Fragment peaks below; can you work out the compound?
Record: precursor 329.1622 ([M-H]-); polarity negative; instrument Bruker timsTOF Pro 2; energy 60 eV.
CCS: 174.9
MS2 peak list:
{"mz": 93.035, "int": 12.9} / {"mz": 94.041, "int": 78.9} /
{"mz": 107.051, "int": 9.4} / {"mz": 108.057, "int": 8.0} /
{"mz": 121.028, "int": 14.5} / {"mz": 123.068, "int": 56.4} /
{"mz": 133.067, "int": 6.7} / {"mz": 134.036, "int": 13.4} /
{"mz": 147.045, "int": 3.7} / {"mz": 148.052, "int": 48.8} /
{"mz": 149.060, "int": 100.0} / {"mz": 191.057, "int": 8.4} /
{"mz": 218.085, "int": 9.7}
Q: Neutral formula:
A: C17H22N4O3
Q: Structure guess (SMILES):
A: COc1ccc(CC(C)C(=O)NCc2nccc(N)n2)cc1OC
